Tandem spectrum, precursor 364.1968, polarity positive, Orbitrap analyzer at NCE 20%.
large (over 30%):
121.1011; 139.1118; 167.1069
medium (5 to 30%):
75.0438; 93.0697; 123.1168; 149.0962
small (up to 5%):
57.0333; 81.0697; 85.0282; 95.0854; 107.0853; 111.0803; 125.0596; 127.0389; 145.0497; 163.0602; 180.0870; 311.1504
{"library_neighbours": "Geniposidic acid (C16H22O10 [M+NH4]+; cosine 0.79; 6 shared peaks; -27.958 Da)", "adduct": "[M+NH4]+", "candidate_formulas": "C12H22F4N4O3 (+0.5 ppm), C16H26O8 (+0.6 ppm), C17H25ClF2N2O (+1.8 ppm); 27 CHNOPSFCl formulas within 5 ppm", "formula": "C16H26O8", "fragments": "167.1069 C10H15O2+; 149.0962 C10H13O+; 145.0497 C6H9O4+; 139.1118 C9H15O+; 123.1168 C9H15+; 121.1011 C9H13+; 93.0697 C7H9+; 75.0438 C3H7O2+", "class": "Terpene glycosides", "smiles": "CC(=CCO)CCC=C(C)C(=O)OC1OC(CO)C(O)C(O)C1O", "name": "[(2S,3R,4S,5S,6R)-3,4,5-trihydroxy-6-(hydroxymethyl)oxan-2-yl] (2E,6E)-8-hydroxy-2,6-dimethylocta-2,6-dienoate", "reported_from": "Radermachera sinica, Penstemon virens"}
